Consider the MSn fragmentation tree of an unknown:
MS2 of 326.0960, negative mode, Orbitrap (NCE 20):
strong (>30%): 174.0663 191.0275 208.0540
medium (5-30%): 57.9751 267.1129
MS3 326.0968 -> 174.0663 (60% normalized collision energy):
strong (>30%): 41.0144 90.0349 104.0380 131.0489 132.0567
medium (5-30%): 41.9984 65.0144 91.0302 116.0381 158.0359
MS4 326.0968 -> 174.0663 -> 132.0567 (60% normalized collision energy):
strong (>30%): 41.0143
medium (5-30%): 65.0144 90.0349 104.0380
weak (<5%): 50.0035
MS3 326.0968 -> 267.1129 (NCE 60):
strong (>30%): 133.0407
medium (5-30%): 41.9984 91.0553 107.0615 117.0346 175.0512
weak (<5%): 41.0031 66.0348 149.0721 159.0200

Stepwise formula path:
C17H16N3O2S- -(CHNS)-> C16H15N2O2-
{"adduct": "[M-H]-", "formula": "C17H17N3O2S", "smiles": "CC(=O)Nc1cccc(NC(=S)NC(=O)Cc2ccccc2)c1"}
